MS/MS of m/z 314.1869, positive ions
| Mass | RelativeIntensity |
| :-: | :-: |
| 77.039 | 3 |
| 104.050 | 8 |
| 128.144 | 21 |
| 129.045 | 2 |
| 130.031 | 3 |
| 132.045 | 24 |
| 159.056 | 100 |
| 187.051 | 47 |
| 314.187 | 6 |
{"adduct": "[M+H]+", "neutral_mass": "313.1790", "formula": "C18H23N3O2", "smiles": "CCC1CCCN(C(=O)Cn2ncc3ccccc3c2=O)CC1", "instrument": "Bruker timsTOF Pro 2", "collision_energy": "stepped 20/40/60 eV", "ccs": "172.2"}
